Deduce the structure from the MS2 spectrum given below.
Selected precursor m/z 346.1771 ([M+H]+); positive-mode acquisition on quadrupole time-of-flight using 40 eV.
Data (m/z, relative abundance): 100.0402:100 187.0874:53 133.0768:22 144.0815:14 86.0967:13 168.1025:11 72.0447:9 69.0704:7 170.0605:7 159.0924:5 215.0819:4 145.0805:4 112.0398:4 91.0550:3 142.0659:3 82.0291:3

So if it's [M+H]+, the molecule itself is 346.1771 - 1.0073 = 345.1698 Da.
Q: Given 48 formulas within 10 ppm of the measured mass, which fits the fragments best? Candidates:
C18H23N3O4 +2.8 ppm, 94%
C9H28N7O3PS -4.0 ppm, 83%
C11H20FN9O3 +7.3 ppm, 77%
C13H21F2N7O2 -7.7 ppm, 77%
Of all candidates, C18H23N3O4 explains the product ions best (+2.8 ppm, RDBE 9).
Explained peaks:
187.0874 C11H11N2O+, loss of C7H13NO3
170.0605 C11H8NO+, loss of C7H16N2O3
168.1025 C9H14NO2+, loss of C9H10N2O2
159.0924 C10H11N2+, loss of C8H13NO4
133.0768 C8H9N2+, loss of C10H15NO4
100.0402 C4H6NO2+, loss of C14H18N2O2
86.0967 C5H12N+, loss of C13H12N2O4
72.0447 C3H6NO+, loss of C15H18N2O3
69.0704 C5H9+, loss of C13H15N3O4
Bond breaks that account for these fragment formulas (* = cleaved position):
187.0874 *CCc1nc(-c2ccc(C)cc2)no1
168.1025 *CCC(=O)NC(C(*)=O)C(C)(C)C
86.0967 *NC(*)C(C)(C)C
72.0447 *CCC(=O)N*
All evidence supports C18H23N3O4 with the connectivity Cc1ccc(-c2noc(CCC(=O)NC(C(=O)O)C(C)(C)C)n2)cc1.
